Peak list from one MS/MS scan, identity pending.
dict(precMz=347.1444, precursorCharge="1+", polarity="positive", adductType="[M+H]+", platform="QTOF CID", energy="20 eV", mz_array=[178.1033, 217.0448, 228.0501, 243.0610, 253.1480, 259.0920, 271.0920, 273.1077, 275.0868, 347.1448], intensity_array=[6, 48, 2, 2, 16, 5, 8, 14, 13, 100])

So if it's [M+H]+, the molecule itself is 347.1444 - 1.0073 = 346.1371 Da.
formula_candidates=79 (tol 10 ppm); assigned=C15H23FN2O4S; error=+2.5 ppm; rdbe=5
Given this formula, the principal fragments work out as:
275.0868 C11H16FN2O3S+, loss of C4H8O
273.1077 C12H18FN2O2S+, loss of C3H6O2
271.0920 C12H16FN2O2S+, loss of C3H8O2
253.1480 C14H20FNO2+, loss of CH4NO2S
217.0448 C8H10FN2O2S+, loss of C7H14O2
Fragments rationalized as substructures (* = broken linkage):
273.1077 *CN(CC(*)(C)C)c1ccc(S(=O)(=O)NC)cc1F
271.0920 *CN(CC(*)(C)C)c1ccc(S(=O)(=O)NC)cc1F
253.1480 *c1ccc(N2CC(COC)OC(C)(C)C2)c(F)c1
It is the C15H23FN2O4S compound drawn as CNS(=O)(=O)c1ccc(N2CC(COC)OC(C)(C)C2)c(F)c1.
